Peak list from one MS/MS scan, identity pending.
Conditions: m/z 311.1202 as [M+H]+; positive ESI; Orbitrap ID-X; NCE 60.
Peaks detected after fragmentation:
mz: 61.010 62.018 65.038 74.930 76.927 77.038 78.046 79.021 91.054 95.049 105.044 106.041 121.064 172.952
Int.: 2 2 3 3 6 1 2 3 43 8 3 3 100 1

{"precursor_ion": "C18H19N2OS+", "fragments": "121.064 C8H9O+, 95.049 C6H7O+, 91.054 C7H7+", "formula": "C18H18N2OS", "groups": "methoxy; nitrile; thioether; benzene ring; pyridine", "smiles": "COc1cccc(CSc2nc3c(cc2C#N)CCCC3)c1"}
